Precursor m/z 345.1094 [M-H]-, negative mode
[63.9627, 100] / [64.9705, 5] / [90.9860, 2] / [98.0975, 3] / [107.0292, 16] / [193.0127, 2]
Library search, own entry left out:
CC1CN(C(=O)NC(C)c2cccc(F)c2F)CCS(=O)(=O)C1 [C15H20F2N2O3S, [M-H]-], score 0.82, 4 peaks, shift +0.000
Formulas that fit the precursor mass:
C15H20F2N2O3S (+1.2 ppm), C10H21ClF2N6OS (+3.6 ppm), C9H21F2N6O2PS (+4.2 ppm), C13H14N8O4 (+8.3 ppm); 88 CHNOPSFCl formulas within 10 ppm
Which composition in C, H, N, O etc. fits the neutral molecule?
C15H20F2N2O3S
Annotated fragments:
107.0292 C2H7N2OS-; 98.0975 C6H12N-; 64.9705 HO2S-; 63.9627 O2S-
Molecular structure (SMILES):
c1c(C)cc(F)c(CNC(=O)N2CCS(=O)(=O)CCC2C)c1F
Instrument:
Bruker timsTOF Pro 2
Energy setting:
60 eV
Collision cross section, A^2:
176.6
